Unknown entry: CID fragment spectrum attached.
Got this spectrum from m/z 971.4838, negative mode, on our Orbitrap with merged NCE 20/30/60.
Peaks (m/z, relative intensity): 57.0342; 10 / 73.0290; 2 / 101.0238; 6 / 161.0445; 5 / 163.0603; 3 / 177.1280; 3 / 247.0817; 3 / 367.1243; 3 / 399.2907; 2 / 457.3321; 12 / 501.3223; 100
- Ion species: [M-H]-
- Assign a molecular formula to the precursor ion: C48H75O20-
- Assigned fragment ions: 501.3223 C30H45O6-, 457.3321 C29H45O4-, 57.0342 C3H5O-
- Which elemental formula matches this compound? C48H76O20
- What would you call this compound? Isochiisanoside
- Best-matching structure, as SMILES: C=C(C)C1CCC2(C(=O)OC3OC(COC4OC(CO)C(OC5OC(C)C(O)C(O)C5O)C(O)C4O)C(O)C(O)C3O)CCC3(C)C(CC(O)C4C5(C)C(CC(=O)O)OC(C)(C)C5CCC43C)C12
- What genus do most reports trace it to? Eleutherococcus
